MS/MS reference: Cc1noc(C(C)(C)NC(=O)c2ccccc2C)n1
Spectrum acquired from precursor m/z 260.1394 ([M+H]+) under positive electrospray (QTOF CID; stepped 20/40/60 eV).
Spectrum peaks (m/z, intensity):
strong (>30%): 91.0543 [C7H7+] 119.0496 [C8H7O+]
medium (5-30%): 65.0391
